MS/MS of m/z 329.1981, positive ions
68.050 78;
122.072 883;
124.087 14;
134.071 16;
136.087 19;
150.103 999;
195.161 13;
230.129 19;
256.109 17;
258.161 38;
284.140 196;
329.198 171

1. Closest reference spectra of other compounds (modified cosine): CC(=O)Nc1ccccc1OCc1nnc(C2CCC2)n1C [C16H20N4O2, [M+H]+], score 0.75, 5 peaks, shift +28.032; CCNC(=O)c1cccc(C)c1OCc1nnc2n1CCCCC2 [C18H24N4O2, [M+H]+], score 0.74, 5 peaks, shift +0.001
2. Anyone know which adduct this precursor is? [M+H]+
3. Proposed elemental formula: C18H24N4O2
4. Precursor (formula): C18H25N4O2+
5. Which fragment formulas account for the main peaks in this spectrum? 284.140 C16H18N3O2+, 150.103 C8H12N3+, 122.072 C6H8N3+
6. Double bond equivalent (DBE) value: 9
7. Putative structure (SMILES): CCNC(=O)c1cccc(C)c1OCc1nnc(C2CCC2)n1C
8. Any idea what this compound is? 2-[(5-cyclobutyl-4-methyl-4H-1,2,4-triazol-3-yl)methoxy]-N-ethyl-3-methylbenzamide
9. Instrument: Bruker timsTOF Pro 2
10. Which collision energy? stepped 20/40/60 eV
11. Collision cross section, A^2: 182.7
